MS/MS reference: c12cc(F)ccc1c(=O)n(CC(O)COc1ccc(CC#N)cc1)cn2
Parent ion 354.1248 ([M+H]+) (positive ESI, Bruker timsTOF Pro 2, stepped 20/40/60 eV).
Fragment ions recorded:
strong (>30%): 165.047 354.126
medium (5-30%): 116.050 138.035 147.036 148.020 150.036 221.073
CCS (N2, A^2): 172.8
